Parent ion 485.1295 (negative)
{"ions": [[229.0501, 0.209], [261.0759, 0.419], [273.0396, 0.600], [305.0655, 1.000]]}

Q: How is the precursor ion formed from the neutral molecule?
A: [M-H]-
Q: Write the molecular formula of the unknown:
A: C21H26O13
Q: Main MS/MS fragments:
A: 305.0655 C15H13O7-; 273.0396 C14H9O6-; 261.0759 C14H13O5-; 229.0501 C13H9O4-
Q: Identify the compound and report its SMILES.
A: COC1CC(OC(O)C(O)C(O)C(O)C(O)CO)c2c(cc3cc(C)oc(=O)c3c2O)OC1=O
Q: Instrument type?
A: Orbitrap ID-X
Q: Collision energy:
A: NCE 20%
